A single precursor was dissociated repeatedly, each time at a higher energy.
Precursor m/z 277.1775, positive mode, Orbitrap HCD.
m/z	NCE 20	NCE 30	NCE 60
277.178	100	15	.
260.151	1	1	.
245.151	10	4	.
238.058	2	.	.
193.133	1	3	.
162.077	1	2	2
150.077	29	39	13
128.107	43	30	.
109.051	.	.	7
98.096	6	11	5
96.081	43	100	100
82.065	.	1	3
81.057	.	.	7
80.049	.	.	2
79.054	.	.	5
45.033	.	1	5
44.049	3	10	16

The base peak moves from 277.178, C13H21N6O+, at the lowest energy to 96.081, C6H10N+, at the highest.
Q: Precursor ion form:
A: [M+H]+
Q: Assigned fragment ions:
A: 245.151 C12H17N6+, 150.077 C6H8N5+, 128.107 C7H14NO+, 98.096 C6H12N+, 96.081 C6H10N+, 44.049 C2H6N+
Q: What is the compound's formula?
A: C13H20N6O
Q: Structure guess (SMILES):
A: COCC1(CNc2cc(C)nc3ncnn23)CCCN1
